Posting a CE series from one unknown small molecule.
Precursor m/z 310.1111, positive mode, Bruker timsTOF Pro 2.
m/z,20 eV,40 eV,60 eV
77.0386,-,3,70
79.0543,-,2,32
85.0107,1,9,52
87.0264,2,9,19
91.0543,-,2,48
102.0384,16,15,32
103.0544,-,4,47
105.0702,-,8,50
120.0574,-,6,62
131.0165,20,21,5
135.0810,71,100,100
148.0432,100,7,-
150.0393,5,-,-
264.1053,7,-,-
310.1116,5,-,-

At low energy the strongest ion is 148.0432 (C5H10NO2S+), but at high energy 135.0810 (C9H11O+) outgrows it.
1. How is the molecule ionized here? [M+H]+
2. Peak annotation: 148.0432 C5H10NO2S+, 135.0810 C9H11O+, 131.0165 C5H7O2S+, 120.0574 C8H8O+, 105.0702 C8H9+, 103.0544 C8H7+, 102.0384 C4H8NS+, 91.0543 C7H7+
3. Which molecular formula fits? C15H19NO4S
4. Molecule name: 3-[2-(3-methoxy-4-methylphenyl)acetamido]thiolane-3-carboxylic acid
5. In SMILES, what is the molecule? c1cc(C)c(OC)cc1CC(=O)NC1(C(=O)O)CCSC1
